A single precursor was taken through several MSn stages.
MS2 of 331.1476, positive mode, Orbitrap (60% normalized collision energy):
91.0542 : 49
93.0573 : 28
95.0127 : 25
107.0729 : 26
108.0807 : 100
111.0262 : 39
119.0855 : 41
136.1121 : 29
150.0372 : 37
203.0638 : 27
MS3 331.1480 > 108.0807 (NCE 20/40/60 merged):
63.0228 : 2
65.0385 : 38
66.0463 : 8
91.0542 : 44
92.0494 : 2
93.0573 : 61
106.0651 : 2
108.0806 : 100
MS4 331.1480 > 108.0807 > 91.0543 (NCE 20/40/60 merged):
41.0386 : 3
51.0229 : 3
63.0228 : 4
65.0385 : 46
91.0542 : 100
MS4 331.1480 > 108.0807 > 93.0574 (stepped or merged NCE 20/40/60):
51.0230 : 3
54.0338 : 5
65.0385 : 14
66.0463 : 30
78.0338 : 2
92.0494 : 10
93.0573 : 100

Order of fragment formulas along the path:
C18H23N2O2S+ -(C11H13NO2S)-> C7H10N+ -(H3N)-> C7H7+
C18H23N2O2S+ -(C11H13NO2S)-> C7H10N+ -(CH3)-> C6H7N+
- By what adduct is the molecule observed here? [M+H]+
- Neutral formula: C18H22N2O2S
- Compound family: Aniline and substituted anilines
- Enter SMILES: c1cc(Nc2nc(C3(C)CC(CCC)C(=O)O3)cs2)ccc1C
